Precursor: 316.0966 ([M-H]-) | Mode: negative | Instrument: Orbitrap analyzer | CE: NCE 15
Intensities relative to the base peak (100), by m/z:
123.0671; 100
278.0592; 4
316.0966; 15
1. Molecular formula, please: C15H16ClN5O
2. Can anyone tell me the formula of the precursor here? C15H15ClN5O-
3. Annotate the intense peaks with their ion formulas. 123.0671 C5H7N4-
4. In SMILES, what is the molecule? O=C(NC1CCc2c(Cl)cccc21)N1CCn2cnnc2C1
